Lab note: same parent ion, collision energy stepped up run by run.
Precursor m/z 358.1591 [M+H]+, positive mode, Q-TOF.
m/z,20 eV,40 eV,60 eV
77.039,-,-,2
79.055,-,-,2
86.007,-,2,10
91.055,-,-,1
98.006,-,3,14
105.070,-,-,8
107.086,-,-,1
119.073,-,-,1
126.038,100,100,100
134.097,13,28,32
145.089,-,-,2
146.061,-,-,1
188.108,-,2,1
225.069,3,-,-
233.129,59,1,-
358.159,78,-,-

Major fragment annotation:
233.129 C13H17N2O2+, 134.097 C9H12N+, 126.038 C6H8NS+, 86.007 C3H4NS+
Neutral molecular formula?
C19H23N3O2S
Structural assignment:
Cc1cccc(N2CC(C(=O)NC(C)(C)c3nccs3)CC2=O)c1C
